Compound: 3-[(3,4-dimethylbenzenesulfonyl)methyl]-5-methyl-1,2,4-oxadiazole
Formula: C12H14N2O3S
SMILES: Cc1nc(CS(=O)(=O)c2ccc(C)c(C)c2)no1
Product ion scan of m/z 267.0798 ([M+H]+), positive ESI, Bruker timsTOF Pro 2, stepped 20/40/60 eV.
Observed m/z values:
91.0546 [24] "C7H7+", 98.0477 [14] "C4H6N2O+", 105.0703 [11] "C8H9+", 145.0766 [16], 146.0842 [52], 153.0376 [43] "C8H9OS+", 161.1077 [100], 267.0805 [60] "C12H15N2O3S+"
CCS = 159.9
